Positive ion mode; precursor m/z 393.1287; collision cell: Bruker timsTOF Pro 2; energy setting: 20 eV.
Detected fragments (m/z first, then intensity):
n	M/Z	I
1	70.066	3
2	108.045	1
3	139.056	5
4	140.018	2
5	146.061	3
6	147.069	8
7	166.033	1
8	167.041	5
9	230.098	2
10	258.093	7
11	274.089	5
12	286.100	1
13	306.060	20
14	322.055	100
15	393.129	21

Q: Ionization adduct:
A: [M+H]+
Q: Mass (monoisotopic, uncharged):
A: 392.1206
Q: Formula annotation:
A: C19H21FN2O4S
Q: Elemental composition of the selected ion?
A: C19H22FN2O4S+
Q: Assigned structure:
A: c1(NC(=O)C(C)Oc2cccc(F)c2)ccc(S(=O)(=O)N(C)C2CC2)cc1
